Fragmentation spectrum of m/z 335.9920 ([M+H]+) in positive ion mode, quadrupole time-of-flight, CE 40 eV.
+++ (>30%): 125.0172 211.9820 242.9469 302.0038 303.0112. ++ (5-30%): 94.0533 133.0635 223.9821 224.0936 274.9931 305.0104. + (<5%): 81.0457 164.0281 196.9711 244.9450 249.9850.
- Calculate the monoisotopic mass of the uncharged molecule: 334.9840
- What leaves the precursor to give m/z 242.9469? C5H5N2
- Assigned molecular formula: C12H10BrN5S
- Assigned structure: Cc1nc2[nH]c(SCc3ncccn3)nc2cc1Br
- Can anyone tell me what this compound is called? 2-[({6-bromo-5-methyl-3H-imidazo[4,5-b]pyridin-2-yl}sulfanyl)methyl]pyrimidine
